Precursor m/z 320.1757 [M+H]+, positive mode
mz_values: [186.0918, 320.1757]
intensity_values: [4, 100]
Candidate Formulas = C20H21N3O (-0.1 ppm), C12H22F5N3O (+0.4 ppm), C15H21F4N3 (+4.0 ppm), C9H24ClF2N7O (-4.6 ppm); 11 CHNOPSFCl formulas within 5 ppm
Formula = C20H21N3O
Smiles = Cc1cc(C)n(-c2ccc(C(=O)NC(C)c3ccccc3)cc2)n1
Instrument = Orbitrap ID-X
Collision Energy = 20% (normalized)
